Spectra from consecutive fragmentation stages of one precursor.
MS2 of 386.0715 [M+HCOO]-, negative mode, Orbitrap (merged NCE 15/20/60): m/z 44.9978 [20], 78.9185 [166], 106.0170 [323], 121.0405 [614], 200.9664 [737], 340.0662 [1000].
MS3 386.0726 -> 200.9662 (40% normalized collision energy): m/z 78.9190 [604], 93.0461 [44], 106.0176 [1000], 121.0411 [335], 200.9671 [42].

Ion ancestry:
C15H21BrN3O4- -(C9H15NO3)-> C6H6BrN2O-
Formula: C14H20BrN3O2
Smiles: CC(C)C1(CNC(=O)Nc2cc(=O)n(C)cc2Br)CC1
